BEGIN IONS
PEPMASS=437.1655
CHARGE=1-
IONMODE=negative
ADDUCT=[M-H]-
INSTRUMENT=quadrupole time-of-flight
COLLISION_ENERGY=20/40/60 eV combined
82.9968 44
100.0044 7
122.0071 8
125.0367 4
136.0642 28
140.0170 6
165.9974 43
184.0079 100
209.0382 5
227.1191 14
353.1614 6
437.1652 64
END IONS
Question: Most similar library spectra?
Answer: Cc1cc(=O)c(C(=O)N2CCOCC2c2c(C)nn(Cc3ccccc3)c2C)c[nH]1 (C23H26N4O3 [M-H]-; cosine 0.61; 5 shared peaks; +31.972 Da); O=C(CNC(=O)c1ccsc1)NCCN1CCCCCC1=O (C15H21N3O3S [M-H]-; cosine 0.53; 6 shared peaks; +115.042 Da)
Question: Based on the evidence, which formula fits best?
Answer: C23H26N4O3S
Question: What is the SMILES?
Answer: Cc1nn(Cc2ccccc2)c(C)c1C1COCCN1C(=O)CNC(=O)c1cccs1
